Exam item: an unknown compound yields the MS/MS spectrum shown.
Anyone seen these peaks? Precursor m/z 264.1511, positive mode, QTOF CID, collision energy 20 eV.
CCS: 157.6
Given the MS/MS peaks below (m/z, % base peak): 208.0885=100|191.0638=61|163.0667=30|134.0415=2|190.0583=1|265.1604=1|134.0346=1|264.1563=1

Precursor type [M+H]+; M(neutral) = 264.1511 - 1.0073 = 263.1438 Da.
Formula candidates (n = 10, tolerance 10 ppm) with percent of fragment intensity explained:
C16H22ClN -1.0 ppm, 82%
C14H18FN3O +1.6 ppm, 99%
C7H15F2N9 +7.5 ppm, 67%
C9H21N5O2S +8.5 ppm, 67%
m/z 163.0667 fits C9H8FN2+ from C14H18FN3O but has no sub-formula in C16H22ClN.
Fragment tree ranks C14H18FN3O first (+1.6 ppm, RDBE 7).
Candidate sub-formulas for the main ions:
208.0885 C10H11FN3O+, loss of butene (C4H8)
163.0667 C9H8FN2+, loss of C5H11NO
Parts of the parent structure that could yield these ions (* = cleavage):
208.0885 *N(CC(N)=O)Cc1ccc(F)cc1C#N
163.0667 *CN(*)Cc1ccc(F)cc1C#N
Record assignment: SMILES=C(c1ccc(F)cc1C#N)N(CC(N)=O)C(C)(C)C; formula=C14H18FN3O
